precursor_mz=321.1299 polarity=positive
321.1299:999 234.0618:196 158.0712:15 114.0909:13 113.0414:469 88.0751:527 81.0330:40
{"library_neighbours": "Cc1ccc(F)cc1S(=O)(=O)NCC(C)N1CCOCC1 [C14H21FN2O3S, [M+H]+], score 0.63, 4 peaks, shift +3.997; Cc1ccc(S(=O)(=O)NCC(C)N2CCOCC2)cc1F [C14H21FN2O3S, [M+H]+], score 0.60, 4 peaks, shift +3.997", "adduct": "[M+H]+", "formula": "C13H24N2O3S2", "precursor_ion": "C13H25N2O3S2+", "fragments": "234.0618 C9H16NO2S2+, 113.0414 C6H9S+, 88.0751 C4H10NO+, 81.0330 C5H5O+", "smiles": "O=S(=O)(NCC1(N2CCOCC2)CCSCC1)C1CC1", "instrument": "Orbitrap ID-X", "collision_energy": "NCE 20%"}
